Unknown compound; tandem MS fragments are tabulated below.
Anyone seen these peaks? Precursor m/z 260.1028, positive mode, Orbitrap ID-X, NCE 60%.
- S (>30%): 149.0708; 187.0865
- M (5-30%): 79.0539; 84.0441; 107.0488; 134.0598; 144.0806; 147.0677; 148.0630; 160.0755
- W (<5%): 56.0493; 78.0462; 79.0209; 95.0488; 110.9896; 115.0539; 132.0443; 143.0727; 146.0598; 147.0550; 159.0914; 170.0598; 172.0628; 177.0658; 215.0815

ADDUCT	[M+H]+
NEUTRAL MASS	259.0957
PRECURSOR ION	C13H14N3O3+
FRAGMENTS	187.0865 C11H11N2O+; 149.0708 C8H9N2O+; 84.0441 C4H6NO+
FORMULA	C13H13N3O3
RDBE	9
GROUPS	imide, benzene ring
SMILES	Cc1ccc2oc(NC3CCC(=O)NC3=O)nc2c1
